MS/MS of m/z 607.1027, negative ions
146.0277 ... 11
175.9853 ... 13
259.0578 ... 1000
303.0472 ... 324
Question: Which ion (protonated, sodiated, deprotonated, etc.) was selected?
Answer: [2M-H]-
Question: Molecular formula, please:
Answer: C11H16N2O4S2
Question: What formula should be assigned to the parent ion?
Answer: C22H31N4O8S4-
Question: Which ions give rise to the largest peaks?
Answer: 303.0472 C11H15N2O4S2-, 259.0578 C10H15N2O2S2-
Question: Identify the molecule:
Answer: rac-(3R,4R)-1-[(2-ethyl-1,3-thiazol-5-yl)sulfonyl]-4-methylpyrrolidine-3-carboxylic acid
Question: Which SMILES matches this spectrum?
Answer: CCc1ncc(S(=O)(=O)N2CC(C)C(C(=O)O)C2)s1
Question: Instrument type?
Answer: Bruker timsTOF Pro 2
Question: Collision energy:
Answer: 40 eV
Question: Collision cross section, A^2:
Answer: 237.0
